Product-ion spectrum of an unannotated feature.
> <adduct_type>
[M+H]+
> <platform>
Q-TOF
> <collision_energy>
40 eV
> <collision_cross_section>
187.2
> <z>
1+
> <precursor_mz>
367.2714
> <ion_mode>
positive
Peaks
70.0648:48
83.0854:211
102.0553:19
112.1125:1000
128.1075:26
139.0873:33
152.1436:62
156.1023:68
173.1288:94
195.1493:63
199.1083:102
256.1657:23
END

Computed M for [M+H]+: 367.2714 - 1.0073 = 366.2641
The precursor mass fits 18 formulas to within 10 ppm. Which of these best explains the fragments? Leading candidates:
C12H34N10OS +0.9 ppm, 88%
C19H34N4O3 +2.8 ppm, 100%
C13H35N8O2P +5.6 ppm, 89%
C12H31FN10O2 +7.0 ppm, 89%
C19H34N4O3 (+2.8 ppm, RDBE 5) gives the best fit to the product ions.
Candidate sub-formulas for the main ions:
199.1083 C9H15N2O3+, loss of C10H20N2
195.1493 C11H19N2O+, loss of C8H16N2O2
173.1288 C8H17N2O2+, loss of C11H18N2O
156.1023 C8H14NO2+, loss of C11H21N3O
152.1436 C10H18N+, loss of C9H17N3O3
112.1125 C7H14N+, loss of C12H21N3O3
83.0854 C6H11+, loss of C13H24N4O3
Correct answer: C1CN(C(=O)COC)CCC1NC(=O)NCC1CCN1C1CCCCC1 with formula C19H34N4O3
